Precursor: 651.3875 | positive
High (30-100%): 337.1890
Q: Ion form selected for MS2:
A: [2M+Na]+
Q: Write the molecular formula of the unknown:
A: C19H26N2O2
Q: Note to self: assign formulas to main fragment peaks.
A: 337.1890 C19H26N2NaO2+
Q: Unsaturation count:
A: 8
Q: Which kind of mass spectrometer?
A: Bruker timsTOF Pro 2
Q: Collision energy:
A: 40 eV
Q: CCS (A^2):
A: 243.1
